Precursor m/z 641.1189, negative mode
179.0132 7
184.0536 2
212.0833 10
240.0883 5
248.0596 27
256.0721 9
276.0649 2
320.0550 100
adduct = [2M-H]-
neutral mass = 321.0629
formula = C13H12ClN5O3
precursor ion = C26H23Cl2N10O6-
fragments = 179.0132 C7H4ClN4-
rdbe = 10
groups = carboxylic acid; amide; benzene ring; pyrrolidine; aryl chloride
smiles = O=C(O)C1CCCN1C(=O)c1ccc(-n2cnnn2)cc1Cl
instrument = Bruker timsTOF Pro 2
collision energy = 40 eV
ccs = 231.6
